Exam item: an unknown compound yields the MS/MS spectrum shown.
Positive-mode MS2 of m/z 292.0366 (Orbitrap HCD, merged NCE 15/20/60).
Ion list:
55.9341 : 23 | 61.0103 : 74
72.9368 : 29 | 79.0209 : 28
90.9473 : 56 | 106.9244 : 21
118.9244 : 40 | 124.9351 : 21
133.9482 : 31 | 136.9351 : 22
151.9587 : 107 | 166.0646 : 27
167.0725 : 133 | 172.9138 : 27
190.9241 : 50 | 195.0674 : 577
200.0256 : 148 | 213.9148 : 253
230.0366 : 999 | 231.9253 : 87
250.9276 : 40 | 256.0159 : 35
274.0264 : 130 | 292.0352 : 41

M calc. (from [M+H]+): 292.0366 - 1.0073 = 291.0293 Da
Taking C14H10ClNO4 from the 27 candidates at 5 ppm (-1.8 ppm error, RDBE 10).
Fragment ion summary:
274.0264 C14H9ClNO3+, loss of water (H2O)
256.0159 C14H7ClNO2+, loss of two waters (H4O2)
230.0366 C13H9ClNO+, loss of CH2O3
200.0256 C12H7ClN+, loss of C2H4O4
195.0674 C13H9NO+, loss of CH2ClO3
167.0725 C12H9N+, loss of C2H2ClO4
Which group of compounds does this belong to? Benzenoids > Benzene and substituted derivatives > Benzoic acids and derivatives
Final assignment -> Lobenzarit, C14H10ClNO4, c1(Nc2ccccc2C(=O)O)cc(Cl)ccc1C(=O)O
